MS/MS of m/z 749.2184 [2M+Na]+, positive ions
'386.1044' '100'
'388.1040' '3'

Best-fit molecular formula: C18H21NO5S
Formula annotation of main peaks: 386.1044 C18H21NNaO5S+
Which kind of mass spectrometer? Bruker timsTOF Pro 2
Energy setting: 40 eV
Collision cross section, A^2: 269.2
